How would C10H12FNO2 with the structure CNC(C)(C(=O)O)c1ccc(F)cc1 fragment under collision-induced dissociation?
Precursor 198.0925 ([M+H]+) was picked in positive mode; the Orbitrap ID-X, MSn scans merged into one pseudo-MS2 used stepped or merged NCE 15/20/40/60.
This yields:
{43.018, 0.17}[C2H3O+]  {51.023, 0.05}  {74.015, 0.02}[C6H2+]  {75.023, 0.33}[C6H3+]  {77.038, 0.02}[C6H5+]  {86.003, 0.03}  {91.054, 0.10}  {101.038, 0.10}[C8H5+]  {113.040, 0.03}  {116.005, 0.02}  {119.049, 0.14}[C8H7O+]  {121.045, 1.00}[C8H6F+]  {139.055, 0.18}[C8H8FO+]  {149.040, 0.06}[C9H6FO+]  {167.050, 0.62}[C9H8FO2+]  {198.093, 0.07}[C10H13FNO2+]
